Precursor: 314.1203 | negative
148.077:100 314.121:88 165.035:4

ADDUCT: [M-H]-
CANDIDATE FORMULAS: C18H18FNO3 (+1.6 ppm), C9H23FN5O2PS (-5.8 ppm), C11H15F2N7O2 (+6.5 ppm); 42 CHNOPSFCl formulas within 10 ppm
FORMULA: C18H18FNO3
SMILES: CCc1ccccc1C(=O)NC(CC(=O)O)c1ccc(F)cc1
NAME: 3-[(2-ethylphenyl)formamido]-3-(4-fluorophenyl)propanoic acid
INSTRUMENT: Bruker timsTOF Pro 2
COLLISION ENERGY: stepped 20/40/60 eV
CCS: 177.9
